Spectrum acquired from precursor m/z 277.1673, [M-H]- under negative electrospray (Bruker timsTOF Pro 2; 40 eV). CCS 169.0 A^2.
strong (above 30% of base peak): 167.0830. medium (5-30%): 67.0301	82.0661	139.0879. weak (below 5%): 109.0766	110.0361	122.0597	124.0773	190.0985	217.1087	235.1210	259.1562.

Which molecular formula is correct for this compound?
C14H22N4O2
What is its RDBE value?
6
Which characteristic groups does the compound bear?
amide, pyrazole
Give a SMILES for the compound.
CC(C)n1nccc1C(=O)NC1CCCCC1C(N)=O
Compound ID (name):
N-(2-carbamoylcyclohexyl)-1-(propan-2-yl)-1H-pyrazole-5-carboxamide
